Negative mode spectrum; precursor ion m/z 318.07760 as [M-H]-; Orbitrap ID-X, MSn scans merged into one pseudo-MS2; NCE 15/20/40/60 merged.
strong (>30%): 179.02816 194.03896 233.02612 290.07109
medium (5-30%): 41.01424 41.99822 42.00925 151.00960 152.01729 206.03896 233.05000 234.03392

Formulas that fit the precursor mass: C12H13N7O2S (-0.8 ppm), C9H17ClF3N5S (+1.1 ppm), C11H23ClFNO2S2 (+1.9 ppm), C7H13F4N7OS (+3.2 ppm); 30 CHNOPSFCl formulas within 5 ppm
What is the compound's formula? C12H13N7O2S
Elemental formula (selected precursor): C12H12N7O2S-
Which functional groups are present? amide; thiophene
Structure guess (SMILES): Cc1noc(CNC(=O)c2c(-n3cnnn3)sc(C)c2C)n1
